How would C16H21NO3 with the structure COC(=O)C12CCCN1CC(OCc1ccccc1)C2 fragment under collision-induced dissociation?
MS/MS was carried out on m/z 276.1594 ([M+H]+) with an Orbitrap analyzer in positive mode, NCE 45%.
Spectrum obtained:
84.081 3 C5H10N+
91.054 100 C7H7+
108.081 36 C7H10N+
124.076 10 C7H10NO+
156.102 3 C8H14NO2+
184.097 5 C9H14NO3+
216.138 25 C14H18NO+
